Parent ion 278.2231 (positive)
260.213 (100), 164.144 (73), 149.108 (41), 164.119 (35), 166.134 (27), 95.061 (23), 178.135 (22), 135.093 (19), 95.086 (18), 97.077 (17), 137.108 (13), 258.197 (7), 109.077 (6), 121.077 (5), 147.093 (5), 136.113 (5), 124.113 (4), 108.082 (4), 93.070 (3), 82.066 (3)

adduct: [M+H]+
neutral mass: 277.2154
candidate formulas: C16H27N3O (+1.5 ppm), C14H32NO2P (-4.5 ppm), C15H32ClNO (-5.1 ppm), C9H24FN9 (+7.0 ppm); 5 CHNOPSFCl formulas within 10 ppm
formula: C16H27N3O
fragments: 260.213 C16H26N3+, 166.134 C9H16N3+, 164.144 C11H18N+, 164.119 C9H14N3+, 149.108 C9H13N2+
name: 1-{[3-(5-methyl-1H-pyrazol-3-yl)piperidin-1-yl]methyl}cyclohexan-1-ol
smiles: Cc1cc(C2CCCN(CC3(O)CCCCC3)C2)n[nH]1
instrument: Bruker timsTOF Pro 2
collision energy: 40 eV
ccs: 167.5
